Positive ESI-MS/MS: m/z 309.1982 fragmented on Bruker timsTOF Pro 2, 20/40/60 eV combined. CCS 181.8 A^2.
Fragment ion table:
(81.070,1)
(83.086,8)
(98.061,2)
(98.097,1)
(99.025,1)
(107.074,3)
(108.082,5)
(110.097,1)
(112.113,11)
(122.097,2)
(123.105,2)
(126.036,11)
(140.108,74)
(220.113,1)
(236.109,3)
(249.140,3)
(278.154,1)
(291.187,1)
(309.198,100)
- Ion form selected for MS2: [M+H]+
- Annotate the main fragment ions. 140.108 C8H14NO+; 126.036 C6H5FNO+; 112.113 C7H14N+
- Give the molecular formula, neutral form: C17H25FN2O2
- SMILES: CC(C)Oc1ccc(NC(=O)C2CCN(C)C(C)C2)c(F)c1
